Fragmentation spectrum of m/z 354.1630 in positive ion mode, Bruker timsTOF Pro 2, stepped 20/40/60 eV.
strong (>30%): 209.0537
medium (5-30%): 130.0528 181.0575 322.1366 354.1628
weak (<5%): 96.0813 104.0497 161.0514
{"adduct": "[M+H]+", "neutral_mass": "353.1551", "precursor_ion": "C17H22F2N3O3+", "fragments": "322.1366 C16H18F2N3O2+; 209.0537 C10H7F2N2O+; 181.0575 C9H7F2N2+; 130.0528 C8H6N2+; 96.0813 C6H10N+", "neutral_losses": "CH4O (methanol) to 322.1366", "formula": "C17H21F2N3O3", "rdbe": "8", "groups": "amide; alcohol; methoxy; benzene ring; piperidine; imidazole", "smiles": "COC1(CO)CCCN(C(=O)c2ccc3c(c2)nc(C(F)F)n3C)C1"}
